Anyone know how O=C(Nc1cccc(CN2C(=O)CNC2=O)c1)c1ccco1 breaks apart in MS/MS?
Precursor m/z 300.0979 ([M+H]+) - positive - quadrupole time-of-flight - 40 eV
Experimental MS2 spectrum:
Major | 132.0449 [C8H6NO+]
Moderate | 172.0761 [C11H10NO+] 144.0809 [C10H10N+] 130.0660 [C9H8N+] 95.0132 [C5H3O2+]
Minor | 104.0495 [C7H6N+] 143.0737 [C10H9N+] 77.0392 [C6H5+]
